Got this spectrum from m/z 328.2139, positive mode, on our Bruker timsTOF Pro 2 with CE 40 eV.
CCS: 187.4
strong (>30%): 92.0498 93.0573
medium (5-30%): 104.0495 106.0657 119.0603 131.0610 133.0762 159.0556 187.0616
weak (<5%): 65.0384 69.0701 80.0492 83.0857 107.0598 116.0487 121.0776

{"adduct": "[M+H]+", "formula": "C18H25N5O", "name": "N-{[1-(2-methylpropyl)cyclobutyl]methyl}-1-[(pyridin-3-yl)methyl]-1H-1,2,3-triazole-4-carboxamide", "smiles": "CC(C)CC1(CNC(=O)c2cn(Cc3cccnc3)nn2)CCC1"}
